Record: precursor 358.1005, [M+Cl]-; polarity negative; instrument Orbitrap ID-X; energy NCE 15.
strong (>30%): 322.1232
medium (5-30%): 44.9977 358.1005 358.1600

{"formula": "C15H21N3O3S", "smiles": "C1C(N2CCCC2)CN1S(=O)(=O)c1ccc(NC(C)=O)cc1"}
